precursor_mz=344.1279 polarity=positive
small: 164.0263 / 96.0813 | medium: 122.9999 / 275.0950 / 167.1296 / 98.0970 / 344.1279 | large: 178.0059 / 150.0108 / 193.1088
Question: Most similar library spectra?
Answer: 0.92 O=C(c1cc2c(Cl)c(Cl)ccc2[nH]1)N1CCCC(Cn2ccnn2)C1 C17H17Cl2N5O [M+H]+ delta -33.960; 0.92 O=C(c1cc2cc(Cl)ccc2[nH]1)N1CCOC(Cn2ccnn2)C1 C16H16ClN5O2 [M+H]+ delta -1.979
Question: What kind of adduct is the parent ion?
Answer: [M+H]+
Question: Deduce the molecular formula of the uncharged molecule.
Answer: C17H18ClN5O
Question: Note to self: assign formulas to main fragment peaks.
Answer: 193.1088 C9H13N4O+; 178.0059 C9H5ClNO+; 150.0108 C8H5ClN+
Question: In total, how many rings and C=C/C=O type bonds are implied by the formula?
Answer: 11
Question: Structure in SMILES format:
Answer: O=C(c1[nH]c2ccccc2c1Cl)N1CCCC(Cn2ccnn2)C1
Question: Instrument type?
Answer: Bruker timsTOF Pro 2
Question: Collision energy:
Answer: 20/40/60 eV combined
Question: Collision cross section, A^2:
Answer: 179.2
